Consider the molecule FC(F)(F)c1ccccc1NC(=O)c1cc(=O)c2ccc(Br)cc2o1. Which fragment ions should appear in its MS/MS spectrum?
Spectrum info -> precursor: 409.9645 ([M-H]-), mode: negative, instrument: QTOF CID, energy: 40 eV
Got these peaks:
+++ (above 30% of base peak):
222.940 [C9H4BrO2-]
++ (5-30%):
78.919 [Br-] 143.014 [C9H3O2-]
Collision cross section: 178.7
